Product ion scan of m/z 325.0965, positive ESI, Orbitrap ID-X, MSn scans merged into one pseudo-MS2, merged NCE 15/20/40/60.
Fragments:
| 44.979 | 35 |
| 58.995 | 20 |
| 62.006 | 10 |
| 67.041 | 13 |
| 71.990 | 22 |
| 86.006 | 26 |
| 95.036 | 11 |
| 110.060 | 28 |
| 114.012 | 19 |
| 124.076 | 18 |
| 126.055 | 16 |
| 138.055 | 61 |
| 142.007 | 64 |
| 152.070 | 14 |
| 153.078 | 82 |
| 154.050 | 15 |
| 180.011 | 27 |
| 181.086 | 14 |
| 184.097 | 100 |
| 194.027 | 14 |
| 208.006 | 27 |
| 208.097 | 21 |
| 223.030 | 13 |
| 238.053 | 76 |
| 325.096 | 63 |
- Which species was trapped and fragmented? [M+H]+
- Elemental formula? C13H16N4O4S
- Can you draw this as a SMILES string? COc1cc(NC(=O)CSc2cn[nH]n2)cc(OC)c1OC
